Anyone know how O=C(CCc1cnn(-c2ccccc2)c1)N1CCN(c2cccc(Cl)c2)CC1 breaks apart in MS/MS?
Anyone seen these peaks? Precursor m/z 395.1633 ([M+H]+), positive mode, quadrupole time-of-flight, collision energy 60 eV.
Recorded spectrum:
157.077: 100% "C10H9N2+"
154.042: 31% "C8H9ClN+"
130.066: 22% "C9H8N+"
128.050: 21% "C9H6N+"
119.073: 18% "C8H9N+"
118.066: 10% "C8H8N+"
77.039: 10% "C6H5+"
117.058: 9% "C8H7N+"
104.050: 8% "C7H6N+"
197.085: 8% "C10H14ClN2+"
103.055: 6% "C8H7+"
142.053: 6% "C9H6N2+"
156.069: 4% "C10H8N2+"
140.050: 4% "C10H6N+"
